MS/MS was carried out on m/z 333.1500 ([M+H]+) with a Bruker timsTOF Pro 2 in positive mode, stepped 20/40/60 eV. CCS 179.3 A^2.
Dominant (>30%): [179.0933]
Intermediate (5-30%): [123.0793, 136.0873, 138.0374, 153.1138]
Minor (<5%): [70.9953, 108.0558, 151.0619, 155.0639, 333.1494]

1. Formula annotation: C15H20N6OS
2. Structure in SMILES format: O=C(NCCc1nnc2n1CCC2)NCc1csc(C2CC2)n1
